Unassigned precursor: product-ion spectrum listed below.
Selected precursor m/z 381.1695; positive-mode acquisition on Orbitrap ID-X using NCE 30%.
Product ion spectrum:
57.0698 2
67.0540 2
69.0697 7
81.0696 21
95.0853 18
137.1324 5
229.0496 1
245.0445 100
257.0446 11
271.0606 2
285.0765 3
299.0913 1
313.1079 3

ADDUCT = [M+H]+
PRECURSOR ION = C23H25O5+
FRAGMENTS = 257.0446 C14H9O5+, 245.0445 C13H9O5+, 81.0696 C6H9+
DIAGNOSTIC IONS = 69.0697 = prenyl cation
FORMULA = C23H24O5
NP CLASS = Shikimates and Phenylpropanoids / Xanthones / Plant xanthones
GROUPS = phenol, benzene ring, prenyl
NAME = 7-[(2E)-3,7-dimethylocta-2,6-dienoxy]-1,3-dihydroxyxanthen-9-one
SMILES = CC(C)=CCCC(C)=CCOc1ccc2oc3cc(O)cc(O)c3c(=O)c2c1
REPORTED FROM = Cratoxylum cochinchinense
